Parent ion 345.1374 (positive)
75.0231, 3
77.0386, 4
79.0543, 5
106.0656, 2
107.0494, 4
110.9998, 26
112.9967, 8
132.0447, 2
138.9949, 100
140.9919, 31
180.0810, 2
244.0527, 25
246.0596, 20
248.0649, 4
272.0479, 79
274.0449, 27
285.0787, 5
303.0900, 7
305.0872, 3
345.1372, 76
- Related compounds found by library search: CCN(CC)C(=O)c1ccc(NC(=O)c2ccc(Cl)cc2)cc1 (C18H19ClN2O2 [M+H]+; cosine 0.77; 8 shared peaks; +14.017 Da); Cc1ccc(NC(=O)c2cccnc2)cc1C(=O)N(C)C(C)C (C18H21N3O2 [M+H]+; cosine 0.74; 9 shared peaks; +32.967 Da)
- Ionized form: [M+H]+
- What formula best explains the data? C19H21ClN2O2
- Peak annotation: 303.0900 C16H16ClN2O2+, 285.0787 C16H14ClN2O+, 272.0479 C15H11ClNO2+, 244.0527 C14H11ClNO+, 138.9949 C7H4ClO+, 110.9998 C6H4Cl+, 107.0494 C7H7O+, 79.0543 C6H7+
- 2D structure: Cc1ccc(NC(=O)c2ccccc2Cl)cc1C(=O)N(C)C(C)C
- MS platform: Bruker timsTOF Pro 2
- Energy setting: 20/40/60 eV combined
- CCS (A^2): 185.8
